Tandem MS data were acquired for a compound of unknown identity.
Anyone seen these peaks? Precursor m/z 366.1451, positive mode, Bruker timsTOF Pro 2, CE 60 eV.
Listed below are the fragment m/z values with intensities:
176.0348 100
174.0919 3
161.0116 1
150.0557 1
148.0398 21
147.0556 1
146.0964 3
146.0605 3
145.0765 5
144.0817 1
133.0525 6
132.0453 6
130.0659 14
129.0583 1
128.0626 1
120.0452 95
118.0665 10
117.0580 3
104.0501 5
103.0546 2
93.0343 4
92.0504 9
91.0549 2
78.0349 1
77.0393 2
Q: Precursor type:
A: [M+H]+
Q: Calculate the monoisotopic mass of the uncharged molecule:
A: 365.1376
Q: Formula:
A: C20H19N3O4
Q: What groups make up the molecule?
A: amide, lactam, benzene ring
Q: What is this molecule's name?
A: 3-methyl-2-oxo-N-[3-(2-oxopiperidin-1-yl)phenyl]-2,3-dihydro-1,3-benzoxazole-7-carboxamide
Q: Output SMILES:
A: n1(C)c(=O)oc2c(C(=O)Nc3cccc(N4CCCCC4=O)c3)cccc21
